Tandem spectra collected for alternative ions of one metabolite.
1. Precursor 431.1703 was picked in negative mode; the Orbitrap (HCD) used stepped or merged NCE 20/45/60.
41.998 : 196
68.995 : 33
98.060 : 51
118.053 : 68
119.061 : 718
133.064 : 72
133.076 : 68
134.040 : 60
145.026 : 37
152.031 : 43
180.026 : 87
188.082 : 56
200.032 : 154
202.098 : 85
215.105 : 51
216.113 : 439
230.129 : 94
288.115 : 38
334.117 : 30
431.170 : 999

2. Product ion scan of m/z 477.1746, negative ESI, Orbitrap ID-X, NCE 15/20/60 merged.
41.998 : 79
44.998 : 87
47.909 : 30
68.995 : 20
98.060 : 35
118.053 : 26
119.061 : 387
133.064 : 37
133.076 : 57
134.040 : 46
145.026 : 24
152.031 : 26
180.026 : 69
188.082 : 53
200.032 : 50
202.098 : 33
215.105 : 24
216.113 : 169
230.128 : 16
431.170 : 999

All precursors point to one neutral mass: 432.1776 from 431.1703 as [M-H]-, 432.1764 from 477.1746 as [M+HCOO]-.
Which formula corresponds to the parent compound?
C22H23F3N4O2
Which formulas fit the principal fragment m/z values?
from the [M+HCOO]- precursor, 216.113 C12H14N3O-; 188.082 C10H10N3O-; 133.076 C8H9N2-; 119.061 C7H7N2-; 41.998 CNO-
Any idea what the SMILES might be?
Cc1cc(-c2nnc(C3CCC3)o2)c(C)n1CC(=O)NCc1ccccc1C(F)(F)F
